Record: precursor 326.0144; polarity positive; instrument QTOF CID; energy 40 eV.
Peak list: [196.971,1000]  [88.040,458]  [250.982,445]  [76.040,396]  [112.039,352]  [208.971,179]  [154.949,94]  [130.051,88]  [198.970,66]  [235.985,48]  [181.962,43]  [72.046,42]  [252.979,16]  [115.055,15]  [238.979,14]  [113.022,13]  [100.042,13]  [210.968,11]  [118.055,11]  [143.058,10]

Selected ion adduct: [M+H]+. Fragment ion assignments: 250.982 C10H8BrN2O+, 208.971 C8H6BrN2+, 196.971 C7H6BrN2+, 154.949 C6H4Br+, 88.040 C3H6NO2+, 76.040 C2H6NO2+, 72.046 C3H6NO+. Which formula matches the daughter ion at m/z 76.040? C2H6NO2+. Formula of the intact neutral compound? C12H12BrN3O3. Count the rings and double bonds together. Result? 8. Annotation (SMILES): O=C(CO)NCCc1nc(-c2cccc(Br)c2)no1.
